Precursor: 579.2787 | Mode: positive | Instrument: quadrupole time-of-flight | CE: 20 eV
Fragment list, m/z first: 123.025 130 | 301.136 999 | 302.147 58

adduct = [2M+Na]+
neutral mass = 278.1453
formula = C15H22N2OS
precursor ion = C30H44N4NaO2S2+
fragments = 123.025 C7H7S+
smiles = Cc1ccc(SCCNC(=O)NC(C)C2CC2)cc1
